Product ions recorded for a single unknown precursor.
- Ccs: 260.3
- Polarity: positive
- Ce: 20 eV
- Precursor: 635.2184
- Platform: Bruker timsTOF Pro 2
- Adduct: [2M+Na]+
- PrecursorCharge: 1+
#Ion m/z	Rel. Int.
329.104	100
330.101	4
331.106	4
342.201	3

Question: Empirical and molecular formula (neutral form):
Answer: C14H18N4O2S
Question: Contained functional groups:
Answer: urea; thiazole
Question: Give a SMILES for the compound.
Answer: Cc1cc(NC(=O)NCC2CCCc3sc(C)nc32)no1
